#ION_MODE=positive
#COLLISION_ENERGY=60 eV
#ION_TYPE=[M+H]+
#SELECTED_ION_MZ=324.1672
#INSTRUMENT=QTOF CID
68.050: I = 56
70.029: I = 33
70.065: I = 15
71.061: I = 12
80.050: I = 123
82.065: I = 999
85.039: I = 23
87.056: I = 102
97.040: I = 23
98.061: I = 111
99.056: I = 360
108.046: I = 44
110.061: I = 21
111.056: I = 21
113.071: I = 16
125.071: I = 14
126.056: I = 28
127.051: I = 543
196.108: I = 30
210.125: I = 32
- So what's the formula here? C14H21N5O4
- Enter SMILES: CCn1cc(OC2CN(CC(=O)N3CCNC3=O)CC2O)cn1
